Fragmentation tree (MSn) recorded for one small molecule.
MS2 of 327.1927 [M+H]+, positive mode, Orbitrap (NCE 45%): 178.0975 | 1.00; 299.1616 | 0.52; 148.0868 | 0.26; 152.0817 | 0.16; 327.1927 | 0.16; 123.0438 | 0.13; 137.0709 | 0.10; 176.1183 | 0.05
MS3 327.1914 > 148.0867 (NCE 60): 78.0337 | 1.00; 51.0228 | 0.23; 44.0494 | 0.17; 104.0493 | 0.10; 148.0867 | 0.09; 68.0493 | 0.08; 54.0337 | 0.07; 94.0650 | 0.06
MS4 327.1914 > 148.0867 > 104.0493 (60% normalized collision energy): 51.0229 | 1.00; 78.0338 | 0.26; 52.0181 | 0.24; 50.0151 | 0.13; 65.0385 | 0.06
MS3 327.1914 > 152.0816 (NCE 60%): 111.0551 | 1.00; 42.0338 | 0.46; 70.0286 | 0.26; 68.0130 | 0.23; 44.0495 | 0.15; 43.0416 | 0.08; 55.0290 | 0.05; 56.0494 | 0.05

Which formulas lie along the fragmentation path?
C17H23N6O+ -(C9H13N3O)-> C8H10N3+ -(CH4N2)-> C7H6N+
C17H23N6O+ -(C10H13N3)-> C7H10N3O+
1. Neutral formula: C17H22N6O
2. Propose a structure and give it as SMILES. COc1cc(N2CCN(c3cc(C4CCC4)ncn3)CC2)ncn1
